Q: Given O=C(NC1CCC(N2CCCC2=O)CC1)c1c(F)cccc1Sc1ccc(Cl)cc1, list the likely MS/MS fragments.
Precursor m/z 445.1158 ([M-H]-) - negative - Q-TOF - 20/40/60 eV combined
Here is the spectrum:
| m/z | rel. int. | ion |
|---|---|---|
| 127.002 | 3 | C6H4FS- |
| 142.972 | 12 |  |
| 201.018 | 33 | C12H6FS- |
| 234.979 | 30 | C12H5ClFS- |
| 236.995 | 100 | C12H7ClFS- |
| 445.116 | 6 | C23H23ClFN2O2S- |
CCS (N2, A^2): 215.2
